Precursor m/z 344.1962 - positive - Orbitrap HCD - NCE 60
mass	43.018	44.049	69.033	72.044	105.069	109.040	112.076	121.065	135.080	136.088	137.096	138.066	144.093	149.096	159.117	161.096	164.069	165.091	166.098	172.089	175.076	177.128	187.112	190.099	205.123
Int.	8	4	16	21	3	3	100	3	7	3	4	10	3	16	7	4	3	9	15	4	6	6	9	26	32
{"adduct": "[M+H]+", "formula": "C19H25N3O3", "smiles": "Cc1c(C)c2c(c(C)c1O)CCC(C)(C(=O)NCCn1cccn1)O2"}
